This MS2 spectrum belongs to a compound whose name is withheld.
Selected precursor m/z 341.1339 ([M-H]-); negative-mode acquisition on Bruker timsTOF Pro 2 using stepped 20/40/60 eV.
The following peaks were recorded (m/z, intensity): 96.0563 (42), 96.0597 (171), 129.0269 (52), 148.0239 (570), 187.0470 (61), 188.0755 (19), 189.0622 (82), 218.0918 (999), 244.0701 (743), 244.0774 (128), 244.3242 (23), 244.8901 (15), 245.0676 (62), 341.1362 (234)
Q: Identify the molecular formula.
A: C14H17F3N6O
Q: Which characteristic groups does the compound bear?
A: urea; imidazole; pyrazole; trifluoromethyl
Q: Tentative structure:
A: Cn1cc(NC(=O)NCC2CCc3nc(C(F)(F)F)cn3C2)cn1
